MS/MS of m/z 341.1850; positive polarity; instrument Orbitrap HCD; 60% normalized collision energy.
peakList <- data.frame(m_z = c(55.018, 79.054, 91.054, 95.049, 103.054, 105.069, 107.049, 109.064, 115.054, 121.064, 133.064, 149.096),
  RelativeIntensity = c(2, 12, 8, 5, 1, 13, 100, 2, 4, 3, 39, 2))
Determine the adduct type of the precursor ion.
[M+H]+
What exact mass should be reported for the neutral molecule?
340.1787
List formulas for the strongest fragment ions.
133.064 C9H9O+, 107.049 C7H7O+, 105.069 C8H9+
Q: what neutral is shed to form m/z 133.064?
C11H16N2O2
Diagnostic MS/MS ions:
91.054 = benzyl/tropylium
Anyone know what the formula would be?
C20H24N2O3
Rings/DBs:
10
What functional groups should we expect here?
alcohol; urea; benzene ring
Assigned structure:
CC(C)Oc1ccccc1CNC(=O)NC1c2ccccc2CC1O
